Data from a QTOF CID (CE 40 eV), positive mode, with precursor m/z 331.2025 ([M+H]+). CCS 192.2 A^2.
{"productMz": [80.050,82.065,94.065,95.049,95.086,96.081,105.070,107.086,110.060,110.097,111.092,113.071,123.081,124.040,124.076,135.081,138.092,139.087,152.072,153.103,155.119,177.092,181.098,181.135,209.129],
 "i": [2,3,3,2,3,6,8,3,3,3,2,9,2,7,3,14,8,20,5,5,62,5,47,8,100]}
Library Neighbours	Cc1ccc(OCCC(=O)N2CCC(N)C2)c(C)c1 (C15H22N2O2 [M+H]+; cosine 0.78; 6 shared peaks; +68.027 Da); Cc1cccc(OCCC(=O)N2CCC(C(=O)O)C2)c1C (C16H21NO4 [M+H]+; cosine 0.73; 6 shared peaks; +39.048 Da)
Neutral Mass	330.1943
Formula	C19H26N2O3
Fragments	209.129 C11H17N2O2+, 181.135 C10H17N2O+, 181.098 C9H13N2O2+, 155.119 C8H15N2O+, 139.087 C7H11N2O+, 138.092 C8H12NO+, 135.081 C9H11O+, 105.070 C8H9+
Smiles	Cc1ccc(OCCC(=O)N2CCC3(CC2)CNC(=O)C3)cc1C
